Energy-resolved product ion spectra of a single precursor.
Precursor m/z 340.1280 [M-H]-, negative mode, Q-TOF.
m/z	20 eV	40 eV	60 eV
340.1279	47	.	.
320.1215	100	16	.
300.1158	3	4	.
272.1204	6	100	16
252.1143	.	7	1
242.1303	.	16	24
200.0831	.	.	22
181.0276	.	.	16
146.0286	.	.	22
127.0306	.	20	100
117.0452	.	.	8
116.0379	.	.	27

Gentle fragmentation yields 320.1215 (C16H16F2N3O2-) as the main ion, while stronger fragmentation makes 127.0306 (C8H3N2-) the main ion.
FORMULA: C16H18F3N3O2
SMILES: CCN(CC1CC1)C(=O)c1ccc2[nH]c(=O)n(CC(F)(F)F)c2c1
NAME: N-(cyclopropylmethyl)-N-ethyl-2-oxo-3-(2,2,2-trifluoroethyl)-2,3-dihydro-1H-1,3-benzodiazole-5-carboxamide
